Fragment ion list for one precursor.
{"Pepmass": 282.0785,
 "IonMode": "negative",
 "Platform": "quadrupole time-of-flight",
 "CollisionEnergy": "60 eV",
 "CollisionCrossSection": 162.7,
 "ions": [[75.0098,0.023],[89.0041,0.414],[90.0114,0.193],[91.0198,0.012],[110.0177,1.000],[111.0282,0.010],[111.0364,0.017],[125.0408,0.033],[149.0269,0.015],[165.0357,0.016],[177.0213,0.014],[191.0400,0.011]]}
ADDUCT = [M-H]-
FORMULA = C13H14FNO5
SMILES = c1cc(C(=O)NC2CCOC2C(=O)O)cc(OC)c1F
